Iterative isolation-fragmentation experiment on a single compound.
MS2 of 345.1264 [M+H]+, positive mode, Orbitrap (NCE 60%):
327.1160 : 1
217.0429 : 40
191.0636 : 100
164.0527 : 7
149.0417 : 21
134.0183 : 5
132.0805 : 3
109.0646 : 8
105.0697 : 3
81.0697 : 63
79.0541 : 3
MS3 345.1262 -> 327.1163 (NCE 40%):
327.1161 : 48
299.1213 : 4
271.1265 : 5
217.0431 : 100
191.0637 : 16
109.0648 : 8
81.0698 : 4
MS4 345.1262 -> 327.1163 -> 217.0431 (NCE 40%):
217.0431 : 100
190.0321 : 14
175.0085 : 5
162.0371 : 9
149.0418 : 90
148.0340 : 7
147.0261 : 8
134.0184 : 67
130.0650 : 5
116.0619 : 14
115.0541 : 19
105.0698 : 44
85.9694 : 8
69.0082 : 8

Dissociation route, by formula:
C18H21N2O3S+ -(H2O)-> C18H19N2O2S+ -(C7H10O)-> C11H9N2OS+
Elemental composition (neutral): C18H20N2O3S. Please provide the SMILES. Cc1ccc(-c2csc(NC(=O)C3CCCCC3C(=O)O)n2)cc1.
